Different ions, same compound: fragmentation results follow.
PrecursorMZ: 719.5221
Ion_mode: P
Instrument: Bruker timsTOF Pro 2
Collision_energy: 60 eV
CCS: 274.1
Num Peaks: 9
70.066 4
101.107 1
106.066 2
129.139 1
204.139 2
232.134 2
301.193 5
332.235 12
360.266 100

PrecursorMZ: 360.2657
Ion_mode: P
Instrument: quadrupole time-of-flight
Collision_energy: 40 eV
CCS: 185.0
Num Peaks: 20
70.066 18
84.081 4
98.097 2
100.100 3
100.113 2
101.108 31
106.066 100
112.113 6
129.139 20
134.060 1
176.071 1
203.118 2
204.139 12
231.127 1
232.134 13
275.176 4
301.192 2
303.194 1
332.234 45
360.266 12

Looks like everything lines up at 359.2574 from 719.5221 as [2M+H]+; 359.2584 from 360.2657 as [M+H]+ neutral.
Question: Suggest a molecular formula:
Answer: C21H33N3O2
Question: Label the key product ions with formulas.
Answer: from the [M+H]+ precursor, 332.234 C19H30N3O2+, 129.139 C7H17N2+, 106.066 C7H8N+, 101.108 C5H13N2+, 70.066 C4H8N+
Question: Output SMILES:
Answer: CCN(C)C1CCN(C(=O)Cc2ccc(NC(=O)CC(C)(C)C)cc2)C1
